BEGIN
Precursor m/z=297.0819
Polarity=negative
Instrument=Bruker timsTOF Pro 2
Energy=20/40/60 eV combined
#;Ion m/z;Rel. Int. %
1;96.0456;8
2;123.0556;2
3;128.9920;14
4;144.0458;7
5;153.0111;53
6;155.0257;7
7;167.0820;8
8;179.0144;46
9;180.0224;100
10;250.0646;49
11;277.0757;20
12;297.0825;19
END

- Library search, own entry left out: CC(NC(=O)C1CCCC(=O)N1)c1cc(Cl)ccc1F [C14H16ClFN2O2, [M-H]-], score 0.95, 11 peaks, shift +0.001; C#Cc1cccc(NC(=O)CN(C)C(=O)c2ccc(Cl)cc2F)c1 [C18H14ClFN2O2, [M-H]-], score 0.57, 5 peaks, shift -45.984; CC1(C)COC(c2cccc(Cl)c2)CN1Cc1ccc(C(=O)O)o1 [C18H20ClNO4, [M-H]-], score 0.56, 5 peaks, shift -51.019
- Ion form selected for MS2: [M-H]-
- Exact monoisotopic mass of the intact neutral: 298.0884
- Formula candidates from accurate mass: C14H16ClFN2O2 (+2.5 ppm), C10H18O10 (-2.8 ppm), C12H12F2N4O3 (+4.8 ppm), C20H11FN2 (-4.9 ppm), C11H14N4O6 (-7.2 ppm); 44 CHNOPSFCl formulas within 10 ppm
- So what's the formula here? C14H16ClFN2O2
- Unsaturation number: 7
- Best-matching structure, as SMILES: CC(NC(=O)C1CCCC(=O)N1)c1cccc(Cl)c1F
- Identify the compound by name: (2R)-N-[(1R)-1-(3-chloro-2-fluorophenyl)ethyl]-6-oxopiperidine-2-carboxamide
